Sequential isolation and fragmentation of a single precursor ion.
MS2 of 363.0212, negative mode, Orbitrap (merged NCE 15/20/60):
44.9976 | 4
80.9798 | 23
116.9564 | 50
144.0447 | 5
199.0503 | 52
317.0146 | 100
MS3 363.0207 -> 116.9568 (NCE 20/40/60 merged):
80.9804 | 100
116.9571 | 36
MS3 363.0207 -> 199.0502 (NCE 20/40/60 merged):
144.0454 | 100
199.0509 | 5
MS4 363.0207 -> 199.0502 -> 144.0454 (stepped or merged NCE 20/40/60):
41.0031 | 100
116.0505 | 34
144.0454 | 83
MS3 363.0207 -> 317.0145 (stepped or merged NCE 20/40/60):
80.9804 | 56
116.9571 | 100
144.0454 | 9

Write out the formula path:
C16H12ClN2O4S- -(C12H10N2O4)-> C4H2ClS-
C16H12ClN2O4S- -(CH2O2)-> C15H10ClN2O2S-
ADDUCT: [M+HCOO]-
FORMULA: C15H11ClN2O2S
SMILES: O=C(NCc1ccnc(-c2ccco2)c1)c1ccc(Cl)s1
